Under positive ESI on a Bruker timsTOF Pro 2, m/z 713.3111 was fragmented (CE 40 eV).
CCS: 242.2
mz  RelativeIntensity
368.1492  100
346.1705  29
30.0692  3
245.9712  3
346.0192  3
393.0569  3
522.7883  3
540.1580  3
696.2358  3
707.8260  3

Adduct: [2M+Na]+
Neutral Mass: 345.1601
Formula: C17H20FN5O2
Fragments: 368.1492 C17H20FN5NaO2+
